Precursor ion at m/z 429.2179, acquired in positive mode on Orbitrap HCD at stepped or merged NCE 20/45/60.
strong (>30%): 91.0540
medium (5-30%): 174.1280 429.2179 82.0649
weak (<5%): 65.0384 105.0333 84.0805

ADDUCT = [M+H]+
FORMULA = C27H28N2O3
SMILES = O=C(COc1ccc(C(=O)c2ccccc2)cc1)NC1CCN(Cc2ccccc2)CC1
NAME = AdipoRon
